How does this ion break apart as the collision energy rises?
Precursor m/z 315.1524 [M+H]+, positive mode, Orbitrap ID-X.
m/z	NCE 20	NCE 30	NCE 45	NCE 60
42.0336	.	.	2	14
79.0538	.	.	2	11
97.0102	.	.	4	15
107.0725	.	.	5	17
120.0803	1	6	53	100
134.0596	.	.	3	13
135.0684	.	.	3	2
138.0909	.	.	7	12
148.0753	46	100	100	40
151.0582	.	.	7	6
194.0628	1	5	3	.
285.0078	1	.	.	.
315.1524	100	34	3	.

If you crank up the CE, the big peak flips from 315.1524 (C18H23N2OS+) to 120.0803 (C8H10N+).
Q: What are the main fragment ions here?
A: 148.0753 C9H10NO+, 134.0596 C8H8NO+, 120.0803 C8H10N+, 107.0725 C7H9N+, 97.0102 C5H5S+, 79.0538 C6H7+, 42.0336 C2H4N+
Q: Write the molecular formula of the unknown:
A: C18H22N2OS
Q: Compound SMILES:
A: C1CN(C(=O)c2cccc(N(C)C)c2)CCC1c1ccsc1
